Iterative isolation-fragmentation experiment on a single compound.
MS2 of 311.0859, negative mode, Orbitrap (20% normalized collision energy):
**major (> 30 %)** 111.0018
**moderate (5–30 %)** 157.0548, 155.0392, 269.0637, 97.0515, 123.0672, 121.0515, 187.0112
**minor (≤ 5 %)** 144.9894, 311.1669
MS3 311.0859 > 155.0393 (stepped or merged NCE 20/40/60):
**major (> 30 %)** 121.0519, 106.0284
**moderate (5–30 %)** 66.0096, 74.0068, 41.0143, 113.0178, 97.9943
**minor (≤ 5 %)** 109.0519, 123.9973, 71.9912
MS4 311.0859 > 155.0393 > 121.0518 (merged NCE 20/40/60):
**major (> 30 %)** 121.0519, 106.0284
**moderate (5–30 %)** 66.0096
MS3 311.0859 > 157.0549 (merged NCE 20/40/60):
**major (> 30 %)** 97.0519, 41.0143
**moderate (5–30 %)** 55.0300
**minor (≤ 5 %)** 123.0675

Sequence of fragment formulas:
C10H15N8S2- -(C5H8N4S)-> C5H7N4S- -(H2S)-> C5H5N4-
C10H15N8S2- -(C5H6N4S)-> C5H9N4S-
1. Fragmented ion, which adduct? [M-H]-
2. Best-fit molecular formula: C10H16N8S2
3. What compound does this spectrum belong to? Tiotidine
4. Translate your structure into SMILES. CN=C(NC#N)NCCSCc1csc(N=C(N)N)n1
